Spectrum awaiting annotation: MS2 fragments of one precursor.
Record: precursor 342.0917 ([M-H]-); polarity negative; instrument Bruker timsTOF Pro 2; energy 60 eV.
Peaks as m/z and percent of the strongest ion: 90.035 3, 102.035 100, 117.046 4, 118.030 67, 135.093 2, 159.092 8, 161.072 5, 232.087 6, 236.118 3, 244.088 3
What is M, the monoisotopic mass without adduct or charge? 343.0991. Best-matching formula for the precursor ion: C17H16N3O3S-. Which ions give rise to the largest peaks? 161.072 C9H9N2O-, 159.092 C10H11N2-, 102.035 C7H4N-. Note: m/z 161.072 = C9H9N2O-. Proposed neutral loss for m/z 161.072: C8H7NO2S. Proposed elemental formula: C17H17N3O3S. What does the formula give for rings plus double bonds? 11. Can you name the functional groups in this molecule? amide; aniline nitrogen; nitrile; sulfonamide; benzene ring. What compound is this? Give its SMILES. c1cc(NS(=O)(=O)c2ccc(C#N)cc2)c(C)c(NC(C)=O)c1C.
